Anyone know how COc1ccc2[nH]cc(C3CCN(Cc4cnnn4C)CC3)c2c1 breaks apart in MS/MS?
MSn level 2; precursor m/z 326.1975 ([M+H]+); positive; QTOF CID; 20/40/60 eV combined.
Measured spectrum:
+++ (30-100%): 200.108 / 243.150 / 298.192 / 326.197
++ (5-30%): 125.108 / 160.077 / 172.077 / 185.084 / 186.092 / 214.124
+ (0-5%): 169.089 / 212.108
CCS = 179.9
